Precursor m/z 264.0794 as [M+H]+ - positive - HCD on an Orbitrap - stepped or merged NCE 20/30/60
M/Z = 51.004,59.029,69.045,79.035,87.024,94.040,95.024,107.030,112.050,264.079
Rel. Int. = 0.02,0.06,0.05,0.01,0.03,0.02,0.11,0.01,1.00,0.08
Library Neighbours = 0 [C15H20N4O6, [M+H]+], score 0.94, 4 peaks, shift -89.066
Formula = C9H11F2N3O4
Precursor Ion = C9H12F2N3O4+
Groups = alcohol; pyrimidine
Name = gemcitabine
Smiles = Nc1ccn(C2OC(CO)C(O)C2(F)F)c(=O)n1
Main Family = Trichocomaceae
